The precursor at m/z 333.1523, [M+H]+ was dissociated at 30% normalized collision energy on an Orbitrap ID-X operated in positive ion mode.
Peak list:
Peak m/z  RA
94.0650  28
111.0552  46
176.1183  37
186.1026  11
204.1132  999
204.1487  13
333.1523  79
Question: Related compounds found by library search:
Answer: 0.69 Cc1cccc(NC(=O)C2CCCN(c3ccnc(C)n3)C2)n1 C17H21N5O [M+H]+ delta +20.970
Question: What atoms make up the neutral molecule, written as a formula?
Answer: C17H18F2N4O
Question: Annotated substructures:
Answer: amide, benzene ring, piperidine, aryl fluoride
Question: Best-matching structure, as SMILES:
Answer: Cc1ccc(N2CCCC(C(=O)Nc3ccc(F)cc3F)C2)nn1
